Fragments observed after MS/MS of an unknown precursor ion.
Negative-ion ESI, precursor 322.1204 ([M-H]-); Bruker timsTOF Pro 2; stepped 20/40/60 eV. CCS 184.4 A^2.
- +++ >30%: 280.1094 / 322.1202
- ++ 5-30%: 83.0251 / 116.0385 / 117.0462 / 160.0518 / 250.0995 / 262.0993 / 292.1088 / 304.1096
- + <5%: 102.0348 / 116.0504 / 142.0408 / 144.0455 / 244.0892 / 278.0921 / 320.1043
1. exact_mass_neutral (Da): 323.1270
2. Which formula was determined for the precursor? C18H16N3O3-
3. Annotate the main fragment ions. 304.1096 C18H14N3O2-, 280.1094 C16H14N3O2-, 262.0993 C16H12N3O-, 250.0995 C15H12N3O-, 83.0251 C3H3N2O-
4. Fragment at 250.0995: C15H12N3O-
5. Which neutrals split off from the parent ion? H2O (water) to 304.1096
6. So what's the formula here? C18H17N3O3
7. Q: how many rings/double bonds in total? 12
8. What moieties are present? amide, alcohol, benzene ring
9. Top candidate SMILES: c1(C(=O)NCc2ccccc2CO)cccc(-c2noc(C)n2)c1
